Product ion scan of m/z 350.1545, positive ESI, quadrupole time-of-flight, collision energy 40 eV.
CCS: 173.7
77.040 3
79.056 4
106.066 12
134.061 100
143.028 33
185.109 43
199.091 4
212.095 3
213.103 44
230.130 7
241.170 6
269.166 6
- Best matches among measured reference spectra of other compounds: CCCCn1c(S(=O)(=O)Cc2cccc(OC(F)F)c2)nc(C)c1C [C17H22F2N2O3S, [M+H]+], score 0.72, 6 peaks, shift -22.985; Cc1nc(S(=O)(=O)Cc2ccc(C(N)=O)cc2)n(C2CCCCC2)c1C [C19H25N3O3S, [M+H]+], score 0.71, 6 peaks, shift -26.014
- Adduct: [M+H]+
- Based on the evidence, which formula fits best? C17H23N3O3S
- Fragment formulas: 199.091 C9H15N2OS+; 143.028 C5H7N2OS+; 134.061 C8H8NO+; 106.066 C7H8N+; 79.056 C6H7+
- Compound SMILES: c1(C)c(C)nc(S(=O)(=O)Cc2cccc(C(N)=O)c2)n1CC(C)C
